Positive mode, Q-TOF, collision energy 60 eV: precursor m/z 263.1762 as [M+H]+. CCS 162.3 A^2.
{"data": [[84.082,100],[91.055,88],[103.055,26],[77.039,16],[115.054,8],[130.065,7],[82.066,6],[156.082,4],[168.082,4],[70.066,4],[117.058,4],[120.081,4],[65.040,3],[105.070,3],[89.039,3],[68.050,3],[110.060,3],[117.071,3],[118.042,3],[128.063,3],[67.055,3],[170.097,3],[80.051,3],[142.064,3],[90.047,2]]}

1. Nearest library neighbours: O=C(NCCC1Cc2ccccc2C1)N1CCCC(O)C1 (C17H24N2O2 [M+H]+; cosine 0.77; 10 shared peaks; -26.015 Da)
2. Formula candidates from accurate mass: C8H22N8S (+0.4 ppm), C15H22N2O2 (+3.0 ppm), C12H26N2O2S (-9.8 ppm); 8 CHNOPSFCl formulas within 10 ppm
3. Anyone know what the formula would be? C15H22N2O2
4. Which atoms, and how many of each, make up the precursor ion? C15H23N2O2+
5. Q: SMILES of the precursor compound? COC1CCCN(C(=O)C(CN)c2ccccc2)C1
